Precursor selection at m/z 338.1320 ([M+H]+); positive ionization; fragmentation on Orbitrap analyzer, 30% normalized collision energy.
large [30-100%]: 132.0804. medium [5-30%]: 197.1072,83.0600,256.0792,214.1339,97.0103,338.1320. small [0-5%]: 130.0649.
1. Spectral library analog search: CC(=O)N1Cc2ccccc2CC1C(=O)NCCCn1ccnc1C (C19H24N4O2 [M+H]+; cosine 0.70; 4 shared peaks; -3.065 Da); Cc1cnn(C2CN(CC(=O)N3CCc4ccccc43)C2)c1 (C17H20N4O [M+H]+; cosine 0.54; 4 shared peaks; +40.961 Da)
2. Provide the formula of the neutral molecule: C19H19N3OS
3. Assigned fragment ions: 256.0792 C15H14NOS+, 214.1339 C13H16N3+, 197.1072 C13H13N2+, 132.0804 C9H10N+, 130.0649 C9H8N+, 97.0103 C5H5S+, 83.0600 C4H7N2+
4. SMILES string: c12ccccc1CN(C(=O)Cc1cccs1)CC2c1cnn(C)c1
